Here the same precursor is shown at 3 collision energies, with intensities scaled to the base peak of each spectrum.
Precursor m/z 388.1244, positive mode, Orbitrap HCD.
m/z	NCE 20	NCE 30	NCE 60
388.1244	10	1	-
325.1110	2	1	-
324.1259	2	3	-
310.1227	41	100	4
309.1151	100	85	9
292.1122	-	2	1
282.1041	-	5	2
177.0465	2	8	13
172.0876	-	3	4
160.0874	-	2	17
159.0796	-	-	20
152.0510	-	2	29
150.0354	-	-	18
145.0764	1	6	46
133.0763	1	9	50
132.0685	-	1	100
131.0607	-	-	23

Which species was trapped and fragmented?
[M+H]+
What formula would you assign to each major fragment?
310.1227 C17H15FN4O+; 309.1151 C17H14FN4O+; 160.0874 C9H10N3+
Best-fit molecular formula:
C18H18FN5O2S
Known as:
Atuveciclib
Give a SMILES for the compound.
COc1cc(F)ccc1-c1ncnc(Nc2cccc(CS(C)(=N)=O)c2)n1
